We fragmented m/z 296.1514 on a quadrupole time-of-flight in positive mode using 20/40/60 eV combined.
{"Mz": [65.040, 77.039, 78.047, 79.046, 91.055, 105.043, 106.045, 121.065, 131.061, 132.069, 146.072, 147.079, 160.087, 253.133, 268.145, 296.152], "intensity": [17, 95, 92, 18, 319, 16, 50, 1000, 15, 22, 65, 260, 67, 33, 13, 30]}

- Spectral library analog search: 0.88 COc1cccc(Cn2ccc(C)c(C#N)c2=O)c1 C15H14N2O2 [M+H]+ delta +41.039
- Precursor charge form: [M+H]+
- Best-fit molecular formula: C16H17N5O
- Can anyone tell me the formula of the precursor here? C16H18N5O+
- Annotate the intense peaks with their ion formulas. 121.065 C8H9O+; 91.055 C7H7+; 77.039 C6H5+
- Can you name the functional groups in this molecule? methoxy; aniline nitrogen; benzene ring
- Candidate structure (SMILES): COc1cccc(CNc2cccc(-n3nnnc3C)c2)c1
